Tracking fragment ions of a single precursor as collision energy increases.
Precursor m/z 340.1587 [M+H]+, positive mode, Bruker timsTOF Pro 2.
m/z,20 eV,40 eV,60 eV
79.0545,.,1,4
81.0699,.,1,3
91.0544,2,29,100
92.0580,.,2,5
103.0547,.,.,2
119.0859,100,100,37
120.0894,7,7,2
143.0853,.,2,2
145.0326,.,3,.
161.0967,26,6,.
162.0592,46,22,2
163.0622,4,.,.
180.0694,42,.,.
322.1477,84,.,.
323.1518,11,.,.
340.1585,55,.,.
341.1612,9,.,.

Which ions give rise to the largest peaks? 322.1477 C17H24NO3S+; 180.0694 C6H14NO3S+; 162.0592 C6H12NO2S+; 161.0967 C11H13O+; 119.0859 C9H11+
Predicted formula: C17H25NO4S
Output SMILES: CC(C)(CC(=O)NCC1(O)CCS(=O)(=O)CC1)c1ccccc1
